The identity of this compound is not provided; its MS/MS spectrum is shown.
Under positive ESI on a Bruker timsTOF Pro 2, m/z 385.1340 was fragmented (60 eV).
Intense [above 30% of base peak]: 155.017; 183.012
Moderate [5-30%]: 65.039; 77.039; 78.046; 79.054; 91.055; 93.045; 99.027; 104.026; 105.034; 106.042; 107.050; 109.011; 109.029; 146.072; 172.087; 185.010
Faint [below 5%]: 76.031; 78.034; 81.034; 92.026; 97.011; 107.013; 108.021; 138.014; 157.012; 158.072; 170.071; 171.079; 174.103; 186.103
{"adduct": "[M+H]+", "formula": "C19H20N4O3S", "smiles": "CS(=O)(=O)c1cccc(C(=O)N2CCCC(c3nnc4ccccn34)C2)c1", "name": "1-(3-methanesulfonylbenzoyl)-3-{[1,2,4]triazolo[4,3-a]pyridin-3-yl}piperidine"}
